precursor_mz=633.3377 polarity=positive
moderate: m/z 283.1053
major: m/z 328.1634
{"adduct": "[2M+Na]+", "formula": "C16H23N3O3", "smiles": "CN(C)C(=O)Nc1cccc(C(=O)N2CC(O)C(C)(C)C2)c1", "name": "1-[3-(4-hydroxy-3,3-dimethylpyrrolidine-1-carbonyl)phenyl]-3,3-dimethylurea", "instrument": "Bruker timsTOF Pro 2", "collision_energy": "stepped 20/40/60 eV", "ccs": "255.6"}
